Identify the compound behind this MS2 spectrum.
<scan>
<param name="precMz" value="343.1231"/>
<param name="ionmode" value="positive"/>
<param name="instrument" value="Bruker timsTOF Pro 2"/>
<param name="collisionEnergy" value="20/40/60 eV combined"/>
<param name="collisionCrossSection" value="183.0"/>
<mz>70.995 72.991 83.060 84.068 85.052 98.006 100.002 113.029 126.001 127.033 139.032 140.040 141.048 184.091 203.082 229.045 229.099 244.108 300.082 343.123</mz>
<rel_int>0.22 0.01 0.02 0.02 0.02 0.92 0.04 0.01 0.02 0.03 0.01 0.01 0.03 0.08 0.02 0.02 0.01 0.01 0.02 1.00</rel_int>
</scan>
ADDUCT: [M+H]+
NEUTRAL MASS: 342.1150
PRECURSOR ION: C17H19N4O2S+
FRAGMENTS: 184.091 C8H14N3S+; 127.033 C5H7N2S+; 98.006 C4H4NS+
FORMULA: C17H18N4O2S
RDBE: 11
GROUPS: amide; tertiary amine; nitrile; benzene ring; piperazine; thiazole
SMILES: N#Cc1ccc(OCC(=O)N2CCN(Cc3cscn3)CC2)cc1
